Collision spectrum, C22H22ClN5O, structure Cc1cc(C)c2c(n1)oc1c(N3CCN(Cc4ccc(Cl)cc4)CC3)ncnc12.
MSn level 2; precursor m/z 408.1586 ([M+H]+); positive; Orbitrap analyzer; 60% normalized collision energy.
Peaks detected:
S >30%: 125.0149 [C7H6Cl+] | M 5-30%: 215.0928 [C11H11N4O+] 241.1084 [C13H13N4O+] | W <5%: 89.0383 [C7H5+] 198.0662 [C11H8N3O+]
